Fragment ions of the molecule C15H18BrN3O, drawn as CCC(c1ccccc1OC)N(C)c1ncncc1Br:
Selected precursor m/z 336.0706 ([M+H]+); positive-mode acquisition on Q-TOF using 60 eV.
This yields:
over 30%: 91.0549 [C7H7+]; 121.0655 [C8H9O+]; 160.9716; 187.9825 [C5H7BrN3+] | 5 to 30%: 81.0458 [C4H5N2+]; 82.0533; 115.0548 [C9H7+]; 133.9606
CCS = 165.5
